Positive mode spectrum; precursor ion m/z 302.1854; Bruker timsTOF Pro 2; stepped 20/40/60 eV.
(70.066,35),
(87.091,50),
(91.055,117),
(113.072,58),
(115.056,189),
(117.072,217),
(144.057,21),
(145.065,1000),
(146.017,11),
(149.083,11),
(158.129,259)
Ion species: [M+H]+. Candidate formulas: C17H23N3O2 (-3.0 ppm), C9H25ClFN7O (-4.0 ppm), C9H24FN5O5 (+6.6 ppm), C14H24FN3O3 (-6.8 ppm); 15 CHNOPSFCl formulas within 10 ppm. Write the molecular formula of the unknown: C17H23N3O2. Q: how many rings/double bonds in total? 8. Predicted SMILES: CCNC(=O)N1CCC(NC(C)c2cc3ccccc3o2)C1.
